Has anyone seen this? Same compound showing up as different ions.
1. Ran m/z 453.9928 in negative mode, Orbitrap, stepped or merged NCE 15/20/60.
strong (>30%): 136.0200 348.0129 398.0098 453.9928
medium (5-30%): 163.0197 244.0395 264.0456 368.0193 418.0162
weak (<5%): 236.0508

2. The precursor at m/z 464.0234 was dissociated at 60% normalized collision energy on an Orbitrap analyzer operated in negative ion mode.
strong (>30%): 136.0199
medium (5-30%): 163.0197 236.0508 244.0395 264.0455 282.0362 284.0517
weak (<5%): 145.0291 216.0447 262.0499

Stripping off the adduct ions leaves 419.0234 from 453.9928 as [M+Cl]-; 419.0252 from 464.0234 as [M+HCOO]-.
{"formula": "C17H10F5NO4S", "fragments": "from the [M+HCOO]- precursor, 284.0517 C16H8F2NO2-, 282.0362 C16H6F2NO2-, 163.0197 C9H4FO2-, 136.0199 C7H3FNO-", "class": "Ethers", "smiles": "N#Cc1cc(F)cc(Oc2ccc(S(=O)(=O)C(F)F)c3c2CC(F)(F)C3O)c1", "name": "(Rac)-PT2399"}
